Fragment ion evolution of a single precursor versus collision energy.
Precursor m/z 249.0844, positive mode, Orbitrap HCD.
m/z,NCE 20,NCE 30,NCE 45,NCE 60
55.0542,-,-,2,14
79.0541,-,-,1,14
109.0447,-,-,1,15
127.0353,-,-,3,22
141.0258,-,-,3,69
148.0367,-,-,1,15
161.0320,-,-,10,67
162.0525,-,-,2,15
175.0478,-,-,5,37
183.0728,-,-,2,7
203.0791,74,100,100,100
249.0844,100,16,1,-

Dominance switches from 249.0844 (C10H12F3N2O2+) to 203.0791 (C9H10F3N2+) across the collision energy range.
Which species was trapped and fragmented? [M+H]+. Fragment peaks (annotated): 203.0791 C9H10F3N2+, 175.0478 C7H6F3N2+, 161.0320 C6H4F3N2+, 141.0258 C6H3F2N2+, 55.0542 C4H7+. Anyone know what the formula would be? C10H11F3N2O2. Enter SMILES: O=C(O)Cn1nc(C(F)(F)F)c2c1CCCC2.
